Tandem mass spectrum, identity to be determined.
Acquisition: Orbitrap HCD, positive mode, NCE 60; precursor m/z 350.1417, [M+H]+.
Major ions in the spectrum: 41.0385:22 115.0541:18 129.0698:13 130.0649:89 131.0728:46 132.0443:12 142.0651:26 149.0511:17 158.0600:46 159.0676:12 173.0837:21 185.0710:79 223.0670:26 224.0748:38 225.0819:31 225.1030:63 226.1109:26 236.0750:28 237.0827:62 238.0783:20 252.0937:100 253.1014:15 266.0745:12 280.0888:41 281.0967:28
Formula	C19H16FN5O
Groups	lactam, benzene ring, pyridine, aryl fluoride
Smiles	Cc1c(-c2ccc3c(c2)CN(C2CC2)C3=O)nnn1-c1cccnc1F
Name	CFMTI
